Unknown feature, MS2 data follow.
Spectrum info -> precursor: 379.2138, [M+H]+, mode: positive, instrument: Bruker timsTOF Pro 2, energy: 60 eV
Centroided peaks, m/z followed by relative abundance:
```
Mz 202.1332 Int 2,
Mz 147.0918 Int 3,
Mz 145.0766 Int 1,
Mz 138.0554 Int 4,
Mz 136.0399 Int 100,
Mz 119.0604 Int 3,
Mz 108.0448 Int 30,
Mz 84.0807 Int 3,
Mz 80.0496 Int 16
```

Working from [M+H]+: M = 379.2138 - 1.0073 = 378.2065 Da.
Mass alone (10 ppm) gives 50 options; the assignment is C22H26N4O2, error +2.5 ppm, RDBE 12.
Explained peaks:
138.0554 C7H8NO2+, loss of C15H19N3
136.0399 C7H6NO2+, loss of C15H21N3
108.0448 C6H6NO+, loss of C16H21N3O
80.0496 C5H6N+, loss of C17H21N3O2
Substructure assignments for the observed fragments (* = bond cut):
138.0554 *Oc1nc(C)ccc1C(*)=O
136.0399 *Oc1nc(C)ccc1C(*)=O
108.0448 *Oc1nc(C)ccc1*
80.0496 *C1CCN(*)CC1
Everything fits 6-methyl-2-propoxy-3-(4-{1H-pyrrolo[2,3-b]pyridin-3-yl}piperidine-1-carbonyl)pyridine, C22H26N4O2, SMILES CCCOc1nc(C)ccc1C(=O)N1CCC(c2c[nH]c3ncccc23)CC1.
